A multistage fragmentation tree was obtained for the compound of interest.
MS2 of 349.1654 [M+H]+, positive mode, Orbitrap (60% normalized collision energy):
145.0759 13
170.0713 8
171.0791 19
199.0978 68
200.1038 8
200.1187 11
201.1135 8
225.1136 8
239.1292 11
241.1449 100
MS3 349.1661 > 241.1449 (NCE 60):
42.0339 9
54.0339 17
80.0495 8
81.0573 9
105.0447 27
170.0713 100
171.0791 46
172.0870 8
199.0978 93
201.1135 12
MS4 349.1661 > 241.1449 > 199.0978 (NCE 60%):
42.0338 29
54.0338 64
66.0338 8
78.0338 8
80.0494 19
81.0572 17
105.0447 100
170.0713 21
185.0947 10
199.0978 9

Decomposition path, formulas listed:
C20H21N4O2+ -(C6H4O2)-> C14H17N4+ -(C3H6)-> C11H11N4+
- So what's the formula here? C20H20N4O2
- SMILES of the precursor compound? Cc1cc(N(C)CC2COc3ccccc3O2)nc(-c2cccnc2)n1
